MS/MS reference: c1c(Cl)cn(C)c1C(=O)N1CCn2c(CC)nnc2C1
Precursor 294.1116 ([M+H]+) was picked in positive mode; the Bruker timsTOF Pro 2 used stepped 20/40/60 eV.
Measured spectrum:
78.034 [13]
79.042 [4]
87.000 [13]
110.072 [5]
114.011 [17]
124.087 [4]
142.006 [100]
151.098 [9]
179.093 [7]
294.112 [89]
Collision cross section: 170.2
